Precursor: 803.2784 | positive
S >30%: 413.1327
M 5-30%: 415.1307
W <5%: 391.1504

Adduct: [2M+Na]+
Formula: C20H26N2O2S2
Precursor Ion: C40H52N4NaO4S4+
Instrument: Bruker timsTOF Pro 2
Collision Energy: 40 eV
Ccs: 278.2
